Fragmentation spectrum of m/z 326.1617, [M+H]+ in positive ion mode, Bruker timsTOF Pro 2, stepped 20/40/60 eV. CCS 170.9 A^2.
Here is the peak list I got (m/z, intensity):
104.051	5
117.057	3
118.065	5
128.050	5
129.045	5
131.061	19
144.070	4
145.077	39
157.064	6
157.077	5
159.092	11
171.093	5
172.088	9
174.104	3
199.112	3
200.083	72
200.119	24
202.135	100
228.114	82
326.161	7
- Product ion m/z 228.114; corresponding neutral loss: C4H6N2O
- Which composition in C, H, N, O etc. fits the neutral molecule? C17H19N5O2
- Does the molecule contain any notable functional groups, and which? aniline nitrogen; nitrile; urea; benzene ring
- Assigned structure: N#Cc1ccccc1N1CCCN(C(=O)NCc2ccon2)CC1
